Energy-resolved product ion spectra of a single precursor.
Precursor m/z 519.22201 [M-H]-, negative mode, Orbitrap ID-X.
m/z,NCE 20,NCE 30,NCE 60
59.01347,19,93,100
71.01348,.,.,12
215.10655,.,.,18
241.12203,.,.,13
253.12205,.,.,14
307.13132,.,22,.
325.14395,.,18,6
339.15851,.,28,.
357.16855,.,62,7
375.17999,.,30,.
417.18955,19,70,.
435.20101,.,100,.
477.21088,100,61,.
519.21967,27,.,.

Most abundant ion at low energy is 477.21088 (C25H33O9-); at high energy it is 59.01347 (C2H3O2-).
- Anyone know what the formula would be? C27H36O10
- What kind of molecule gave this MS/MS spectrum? Hydroxysteroids
- Structure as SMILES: OC1c2cc(C(C)C)cc(O)c2C2(C)C(OC(C)=O)CC(OC(C)=O)C(C)(C(=O)OC)C2C1OC(C)=O
